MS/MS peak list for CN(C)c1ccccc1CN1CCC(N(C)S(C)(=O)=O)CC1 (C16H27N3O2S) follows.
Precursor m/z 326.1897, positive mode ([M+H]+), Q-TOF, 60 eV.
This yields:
strong (>30%): 91.0556 [C7H7+] 118.0661 [C8H8N+] 119.0729 [C8H9N+] 134.0975 [C9H12N+]
medium (5-30%): 93.0702 [C7H9+] 117.0707 [C9H9+]
weak (<5%): 77.0401 [C6H5+] 105.0699 [C8H9+] 106.0669 [C4H12NS+] 107.0744 [C7H9N+] 107.0857 132.0828 [C6H14NS+]
Ion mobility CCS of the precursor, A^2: 173.5
